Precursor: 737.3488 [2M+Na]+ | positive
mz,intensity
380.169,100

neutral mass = 357.1801
formula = C18H23N5O3
fragments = 380.169 C18H23N5NaO3+
instrument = Bruker timsTOF Pro 2
collision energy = 20 eV
ccs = 253.7
